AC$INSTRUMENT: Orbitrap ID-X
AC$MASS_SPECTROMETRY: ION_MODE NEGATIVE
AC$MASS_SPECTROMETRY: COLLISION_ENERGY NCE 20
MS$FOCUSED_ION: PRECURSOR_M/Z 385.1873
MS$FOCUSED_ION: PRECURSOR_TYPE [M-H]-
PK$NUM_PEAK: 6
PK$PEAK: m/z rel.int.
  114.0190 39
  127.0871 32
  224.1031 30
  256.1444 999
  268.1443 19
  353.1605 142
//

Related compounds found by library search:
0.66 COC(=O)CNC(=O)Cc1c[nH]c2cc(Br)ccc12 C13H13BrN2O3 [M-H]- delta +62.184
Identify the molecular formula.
C20H26N4O4
What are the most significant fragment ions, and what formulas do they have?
353.1605 C19H21N4O3-; 256.1444 C15H18N3O-; 127.0871 C6H11N2O-; 114.0190 C4H4NO3-
Which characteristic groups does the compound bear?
ester; amide; methoxy; urea; benzene ring; indole; piperazine
Translate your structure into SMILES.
C(CC(=O)N1CCN(C(=O)NC(C)C(=O)OC)CC1)c1c[nH]c2ccccc12
